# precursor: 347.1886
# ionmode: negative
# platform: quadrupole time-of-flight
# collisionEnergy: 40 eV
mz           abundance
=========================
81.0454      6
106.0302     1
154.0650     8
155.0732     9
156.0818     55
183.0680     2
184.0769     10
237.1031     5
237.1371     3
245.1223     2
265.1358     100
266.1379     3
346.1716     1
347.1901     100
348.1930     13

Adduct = [M-H]-
Neutral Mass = 348.1950
Candidate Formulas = C15H29ClF4N2 (+1.0 ppm), C21H24N4O (+2.5 ppm), C11H22F2N10O (+3.6 ppm), C16H24F4N4 (+6.2 ppm), C10H26F2N6O5 (+7.5 ppm); 32 CHNOPSFCl formulas within 10 ppm
Formula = C21H24N4O
Fragments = 265.1358 C17H17N2O-, 237.1031 C15H13N2O-, 184.0769 C12H10NO-, 156.0818 C11H10N-, 155.0732 C11H9N-, 154.0650 C11H8N-, 81.0454 C4H5N2-
Smiles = Cn1nccc1C1CCCCN1C(=O)c1ccc(Cc2ccccc2)[nH]1
